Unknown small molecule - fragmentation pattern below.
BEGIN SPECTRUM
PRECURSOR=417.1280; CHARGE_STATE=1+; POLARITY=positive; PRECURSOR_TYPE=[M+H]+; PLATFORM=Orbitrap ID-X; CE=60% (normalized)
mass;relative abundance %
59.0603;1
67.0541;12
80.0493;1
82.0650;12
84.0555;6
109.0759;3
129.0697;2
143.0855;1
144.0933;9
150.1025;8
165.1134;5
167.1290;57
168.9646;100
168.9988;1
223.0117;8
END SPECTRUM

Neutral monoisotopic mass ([M+H]+): 417.1280 - 1.0073 = 416.1207 Da
Allowing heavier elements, C20H25BrN4O fits at -1.1 ppm (RDBE 10).
Main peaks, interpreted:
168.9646 C7H6Br+, loss of C13H20N4O
167.1290 C8H15N4+, loss of C12H11BrO
144.0933 C11H12+, loss of C9H14BrN4O
82.0650 C5H8N+, loss of C15H18BrN3O
67.0541 C5H7+, loss of C15H19BrN4O
Substructure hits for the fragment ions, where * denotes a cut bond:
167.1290 *N1CCC(c2nncn2C)CC1
144.0933 *c1cccc(C2(*)CCCC2)c1
82.0650 *C1CCN(*)CC1
67.0541 *C1(*)CCCC1
Pretty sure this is Cn1cnnc1C1CCN(C(=O)C2(c3cccc(Br)c3)CCCC2)CC1 - formula checks out as C20H25BrN4O.
